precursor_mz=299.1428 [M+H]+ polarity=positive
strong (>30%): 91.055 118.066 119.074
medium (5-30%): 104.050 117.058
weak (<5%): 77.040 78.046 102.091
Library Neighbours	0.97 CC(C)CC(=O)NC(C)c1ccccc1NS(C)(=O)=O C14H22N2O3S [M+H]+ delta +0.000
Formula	C14H22N2O3S
Precursor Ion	C14H23N2O3S+
Diagnostic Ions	91.055 = benzyl/tropylium
Rdbe	5
Groups	amide, aniline nitrogen, sulfonamide, benzene ring
Smiles	CCC(C)C(=O)NC(C)c1ccccc1NS(C)(=O)=O
Instrument	Bruker timsTOF Pro 2
Collision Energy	60 eV
Ccs	167.3
